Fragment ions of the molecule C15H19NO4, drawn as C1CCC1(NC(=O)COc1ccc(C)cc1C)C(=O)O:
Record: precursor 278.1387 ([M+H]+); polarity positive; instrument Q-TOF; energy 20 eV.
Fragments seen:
Tall [above 30% of base peak]: 232.134 [C14H18NO2+]	135.081 [C9H11O+]	204.139 [C13H18NO+]. Medium [5-30%]: 82.066 [C5H8N+]	105.070 [C8H9+]. Short [below 5%]: 128.072 [C6H10NO2+].
Ion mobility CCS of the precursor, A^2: 165.1
